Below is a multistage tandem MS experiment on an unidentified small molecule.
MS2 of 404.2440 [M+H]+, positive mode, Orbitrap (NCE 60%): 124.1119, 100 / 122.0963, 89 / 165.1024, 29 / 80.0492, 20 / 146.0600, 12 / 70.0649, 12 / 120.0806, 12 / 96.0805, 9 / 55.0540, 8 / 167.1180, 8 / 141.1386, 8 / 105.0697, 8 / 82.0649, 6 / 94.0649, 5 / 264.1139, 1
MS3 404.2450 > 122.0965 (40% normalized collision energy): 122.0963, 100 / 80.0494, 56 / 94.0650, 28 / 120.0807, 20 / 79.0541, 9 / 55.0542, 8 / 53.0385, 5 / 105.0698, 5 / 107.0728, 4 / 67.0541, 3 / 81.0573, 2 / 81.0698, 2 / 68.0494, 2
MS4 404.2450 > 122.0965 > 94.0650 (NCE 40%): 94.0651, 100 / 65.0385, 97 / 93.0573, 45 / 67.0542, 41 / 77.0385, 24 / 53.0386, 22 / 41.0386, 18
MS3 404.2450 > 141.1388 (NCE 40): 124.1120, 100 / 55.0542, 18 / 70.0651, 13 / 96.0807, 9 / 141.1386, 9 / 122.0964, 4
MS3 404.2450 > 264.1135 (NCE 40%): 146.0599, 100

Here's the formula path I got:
C24H30N5O+ -(C16H18N4O)-> C8H12N+ -(C2H4)-> C6H8N+
C24H30N5O+ -(C16H13N3O)-> C8H17N2+
C24H30N5O+ -(C8H16N2)-> C16H14N3O+
FORMULA: C24H29N5O
SMILES: O=C(NCc1cccc(Cn2cnc3ccccc32)c1)NC1CCN2CCCC2C1
